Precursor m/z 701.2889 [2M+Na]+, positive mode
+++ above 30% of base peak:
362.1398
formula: C18H18FN5O
instrument: Bruker timsTOF Pro 2
collision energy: 40 eV
ccs: 267.1
